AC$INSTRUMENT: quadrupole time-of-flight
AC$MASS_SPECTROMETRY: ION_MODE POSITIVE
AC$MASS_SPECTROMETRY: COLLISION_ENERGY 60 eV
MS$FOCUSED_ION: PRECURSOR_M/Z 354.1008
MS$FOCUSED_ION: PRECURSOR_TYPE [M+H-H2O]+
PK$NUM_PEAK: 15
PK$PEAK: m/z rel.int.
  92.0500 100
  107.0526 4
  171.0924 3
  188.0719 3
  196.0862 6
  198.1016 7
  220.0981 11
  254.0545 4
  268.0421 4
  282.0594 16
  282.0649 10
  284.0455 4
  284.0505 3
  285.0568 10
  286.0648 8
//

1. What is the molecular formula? C19H18ClN3O3
2. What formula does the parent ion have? C19H17ClN3O2+
3. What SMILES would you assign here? Cc1ccnc(NC(=O)CN(C)C(=O)C2=Cc3cc(Cl)ccc3OC2)c1
